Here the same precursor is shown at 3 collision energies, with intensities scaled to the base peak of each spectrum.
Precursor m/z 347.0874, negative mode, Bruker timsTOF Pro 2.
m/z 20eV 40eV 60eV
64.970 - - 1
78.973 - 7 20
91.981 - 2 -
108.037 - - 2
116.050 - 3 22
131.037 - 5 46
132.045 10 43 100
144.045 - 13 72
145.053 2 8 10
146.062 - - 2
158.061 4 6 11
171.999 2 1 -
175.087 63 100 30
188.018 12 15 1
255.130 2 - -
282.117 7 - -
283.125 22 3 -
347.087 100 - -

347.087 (C17H16FN2O3S-) dominates at low energy and 132.045 (C8H6NO-) at high energy.
1. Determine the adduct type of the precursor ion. [M-H]-
2. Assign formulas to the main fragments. 188.018 C7H7FNO2S-; 175.087 C10H11N2O-; 158.061 C10H8NO-; 144.045 C9H6NO-; 132.045 C8H6NO-; 131.037 C8H5NO-; 116.050 C8H6N-; 78.973 HNO2S-
3. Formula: C17H17FN2O3S
4. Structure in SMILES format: O=C1Cc2ccccc2N1CCNS(=O)(=O)Cc1cccc(F)c1
